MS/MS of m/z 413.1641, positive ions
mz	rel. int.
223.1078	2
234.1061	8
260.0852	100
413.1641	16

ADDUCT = [M+H]+
FORMULA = C21H24N4O3S
PRECURSOR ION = C21H25N4O3S+
SMILES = COc1cccc(NC(=O)NCCn2nc(-c3ccsc3)cc2C2CC2)c1OC
INSTRUMENT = Orbitrap ID-X
COLLISION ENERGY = NCE 15
